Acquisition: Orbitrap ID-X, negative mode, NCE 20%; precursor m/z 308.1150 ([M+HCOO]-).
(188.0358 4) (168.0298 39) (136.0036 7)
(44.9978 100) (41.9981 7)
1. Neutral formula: C11H18FNO5
2. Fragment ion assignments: 168.0298 C7H6NO4-, 136.0036 C6H2NO3-, 44.9978 CHO2-, 41.9981 CNO-
3. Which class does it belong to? Organic acids and derivatives > Keto acids and derivatives > Gamma-keto acids and derivatives
4. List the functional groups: ester, ketone, methoxy, carbamate
5. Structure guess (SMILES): COC(=O)CC(NC(=O)OC(C)(C)C)C(=O)CF
6. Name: Boc-D-FMK
